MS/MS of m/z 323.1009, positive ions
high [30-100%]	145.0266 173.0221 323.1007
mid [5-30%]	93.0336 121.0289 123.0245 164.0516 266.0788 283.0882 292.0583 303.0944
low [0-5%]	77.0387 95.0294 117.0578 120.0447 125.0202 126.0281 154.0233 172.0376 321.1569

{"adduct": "[M+H]+", "candidate_formulas": "C9H13F3N8S (+0.1 ppm), C16H13F3N2O2 (+2.2 ppm), C16H16F2N2OS (-4.7 ppm), C10H16ClFN6O3 (-6.3 ppm); 73 CHNOPSFCl formulas within 10 ppm", "formula": "C16H13F3N2O2", "precursor_ion": "C16H14F3N2O2+", "fragments": "303.0944 C16H13F2N2O2+; 292.0583 C15H9F3NO2+; 283.0882 C16H12FN2O2+; 266.0788 C14H11F3NO+; 173.0221 C8H4F3O+; 145.0266 C7H4F3+; 126.0281 C7H4F2+", "smiles": "CNC(=O)c1ccc(NC(=O)c2ccc(C(F)(F)F)cc2)cc1", "instrument": "Bruker timsTOF Pro 2", "collision_energy": "stepped 20/40/60 eV", "ccs": "179.9"}
